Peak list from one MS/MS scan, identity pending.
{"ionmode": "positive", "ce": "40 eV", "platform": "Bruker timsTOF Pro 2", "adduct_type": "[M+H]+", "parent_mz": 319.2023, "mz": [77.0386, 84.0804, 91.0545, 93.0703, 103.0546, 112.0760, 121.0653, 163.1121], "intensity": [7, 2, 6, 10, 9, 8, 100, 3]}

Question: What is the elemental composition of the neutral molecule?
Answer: C18H26N2O3
Question: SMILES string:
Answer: CC(C)Oc1ccc(CCNC(=O)C2(C)CCN(C)C2=O)cc1
Question: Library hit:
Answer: 1,3-dimethyl-2-oxo-N-{2-[4-(propan-2-yloxy)phenyl]ethyl}pyrrolidine-3-carboxamide
